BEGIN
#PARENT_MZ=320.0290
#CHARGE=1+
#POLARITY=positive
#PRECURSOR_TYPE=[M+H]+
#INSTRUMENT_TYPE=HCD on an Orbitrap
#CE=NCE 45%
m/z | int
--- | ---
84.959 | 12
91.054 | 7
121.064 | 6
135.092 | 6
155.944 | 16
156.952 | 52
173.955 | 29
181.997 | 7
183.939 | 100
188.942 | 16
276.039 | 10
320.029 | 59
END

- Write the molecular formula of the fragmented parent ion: C15H15BrNO2+
- Key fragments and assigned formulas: 183.939 C6H3BrNO+; 173.955 C5H5BrNO+; 156.952 C5H4BrN+
- Neutral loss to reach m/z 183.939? C9H12O
- Give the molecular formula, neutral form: C15H14BrNO2
- how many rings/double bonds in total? 9
- Molecular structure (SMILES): CCc1ccc(C)c(OC(=O)c2cncc(Br)c2)c1
